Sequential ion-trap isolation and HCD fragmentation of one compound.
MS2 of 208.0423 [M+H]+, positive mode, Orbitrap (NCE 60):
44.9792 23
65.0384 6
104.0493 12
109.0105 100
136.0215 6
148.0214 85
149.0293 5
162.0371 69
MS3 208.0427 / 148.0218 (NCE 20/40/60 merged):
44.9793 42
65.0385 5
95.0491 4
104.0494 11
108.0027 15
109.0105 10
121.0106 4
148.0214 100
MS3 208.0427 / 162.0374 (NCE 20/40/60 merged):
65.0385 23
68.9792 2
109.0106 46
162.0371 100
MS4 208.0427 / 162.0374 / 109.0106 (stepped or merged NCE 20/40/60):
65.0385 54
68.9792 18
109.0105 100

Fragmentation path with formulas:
C10H10NO2S+, minus C2H4O2 gives C8H6NS+
C10H10NO2S+, minus CH2O2 gives C9H8NS+, minus C3H3N gives C6H5S+
formula	C10H9NO2S
smiles	O=C(O)CCc1nc2ccccc2s1
